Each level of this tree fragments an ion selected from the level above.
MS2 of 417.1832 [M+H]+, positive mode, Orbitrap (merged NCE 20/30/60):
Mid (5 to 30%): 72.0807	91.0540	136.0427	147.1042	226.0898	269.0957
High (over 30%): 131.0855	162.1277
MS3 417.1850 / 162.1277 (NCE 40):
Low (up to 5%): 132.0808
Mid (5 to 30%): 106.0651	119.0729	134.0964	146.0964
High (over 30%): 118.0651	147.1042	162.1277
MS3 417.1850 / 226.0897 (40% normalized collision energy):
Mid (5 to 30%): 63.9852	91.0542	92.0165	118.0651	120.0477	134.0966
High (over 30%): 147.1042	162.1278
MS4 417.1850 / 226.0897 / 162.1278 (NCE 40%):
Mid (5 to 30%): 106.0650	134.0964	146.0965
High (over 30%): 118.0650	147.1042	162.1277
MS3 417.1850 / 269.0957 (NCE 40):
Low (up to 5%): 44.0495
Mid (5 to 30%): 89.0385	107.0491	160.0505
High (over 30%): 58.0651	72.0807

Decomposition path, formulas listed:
C22H29N2O4S+, minus C11H13NO4S gives C11H16N+
C22H29N2O4S+, minus C11H13NO2 gives C11H16NO2S+, minus O2S gives C11H16N+
C22H29N2O4S+, minus C10H12O gives C12H17N2O3S+
Molecular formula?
C22H28N2O4S
Structure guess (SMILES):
c1(S(=O)(=O)N(CC)CC)ccc(CNC(=O)C2(O)CCc3ccccc3C2)cc1
